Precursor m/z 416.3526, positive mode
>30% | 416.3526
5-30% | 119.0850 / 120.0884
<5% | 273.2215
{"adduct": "[M+H]+", "formula": "C27H45NO2", "precursor_ion": "C27H46NO2+", "fragments": "273.2215 C19H29O+; 119.0850 C9H11+", "rdbe": "6", "class": "Steroidal alkaloids", "smiles": "CC1CCC2(NC1)OC1CC3C4CCC5CC(O)CCC5(C)C4CCC3(C)C1C2C", "name": "Tomatidine", "main_genus": "Solanum", "instrument": "Orbitrap ID-X", "collision_energy": "NCE 20"}
